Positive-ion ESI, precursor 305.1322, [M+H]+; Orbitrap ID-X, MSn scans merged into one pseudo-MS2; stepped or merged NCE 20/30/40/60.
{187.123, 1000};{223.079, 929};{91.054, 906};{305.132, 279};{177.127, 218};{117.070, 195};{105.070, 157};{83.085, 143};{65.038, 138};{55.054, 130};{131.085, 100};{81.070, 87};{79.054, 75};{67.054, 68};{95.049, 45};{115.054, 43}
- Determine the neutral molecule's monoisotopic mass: 304.1245
- Candidate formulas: C16H20N2O2S (+1.2 ppm), C11H21ClN6S (+4.0 ppm), C14H25O3PS (-4.2 ppm), C13H18F2N2O4 (+4.8 ppm); 22 CHNOPSFCl formulas within 5 ppm
- Elemental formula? C16H20N2O2S
- Report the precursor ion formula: C16H21N2O2S+
- Key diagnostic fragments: 91.054 = benzyl/tropylium
- Output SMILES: Cc1ccn(S(=O)(=O)c2ccc(C3CCCCC3)cc2)n1
